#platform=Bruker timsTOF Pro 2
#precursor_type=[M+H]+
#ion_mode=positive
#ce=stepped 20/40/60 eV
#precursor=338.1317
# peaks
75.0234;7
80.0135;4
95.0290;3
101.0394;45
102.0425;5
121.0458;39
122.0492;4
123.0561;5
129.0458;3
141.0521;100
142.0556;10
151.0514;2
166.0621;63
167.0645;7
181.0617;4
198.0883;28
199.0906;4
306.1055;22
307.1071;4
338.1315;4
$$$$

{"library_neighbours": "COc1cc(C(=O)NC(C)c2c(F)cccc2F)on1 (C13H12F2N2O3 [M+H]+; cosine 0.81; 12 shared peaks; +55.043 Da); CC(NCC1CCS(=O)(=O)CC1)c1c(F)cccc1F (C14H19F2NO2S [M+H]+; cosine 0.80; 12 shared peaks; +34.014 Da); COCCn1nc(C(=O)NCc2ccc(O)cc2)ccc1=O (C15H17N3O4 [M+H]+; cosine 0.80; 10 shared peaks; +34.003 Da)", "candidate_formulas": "C16H17F2N3O3 (+1.9 ppm), C14H22F2NO4P (-3.0 ppm), C17H24NO2PS (-6.3 ppm), C9H14F3N9O2 (+6.4 ppm), C12H23ClF3NO4 (-7.0 ppm); 59 CHNOPSFCl formulas within 10 ppm", "formula": "C16H17F2N3O3", "precursor_ion": "C16H18F2N3O3+", "fragments": "306.1055 C15H14F2N3O2+, 198.0883 C8H12N3O3+, 181.0617 C8H9N2O3+, 141.0521 C8H7F2+, 75.0234 C6H3+", "neutral_losses": "CH4O (methanol) to 306.1055", "groups": "amide, methoxy, benzene ring, aryl fluoride", "smiles": "COCCn1nc(C(=O)NC(C)c2cc(F)ccc2F)ccc1=O"}
